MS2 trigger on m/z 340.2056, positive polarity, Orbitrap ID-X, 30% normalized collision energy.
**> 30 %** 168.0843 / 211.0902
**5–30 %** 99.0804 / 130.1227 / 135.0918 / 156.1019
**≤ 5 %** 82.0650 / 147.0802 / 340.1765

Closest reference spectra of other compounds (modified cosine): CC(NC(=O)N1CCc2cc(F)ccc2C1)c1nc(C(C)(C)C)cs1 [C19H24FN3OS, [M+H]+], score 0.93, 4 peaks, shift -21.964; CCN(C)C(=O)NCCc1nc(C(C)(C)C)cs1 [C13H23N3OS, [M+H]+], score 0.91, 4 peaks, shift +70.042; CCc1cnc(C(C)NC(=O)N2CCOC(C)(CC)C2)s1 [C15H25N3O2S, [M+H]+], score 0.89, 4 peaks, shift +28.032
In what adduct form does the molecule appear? [M+H]+
Possible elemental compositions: C17H29N3O2S (+0.8 ppm), C14H30FN3O3S (-2.6 ppm), C14H27F2N3O4 (+4.0 ppm); 14 CHNOPSFCl formulas within 5 ppm
Proposed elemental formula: C17H29N3O2S
Inferred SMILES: CC(NC(=O)N(C)CC1CCOCC1)c1nc(C(C)(C)C)cs1
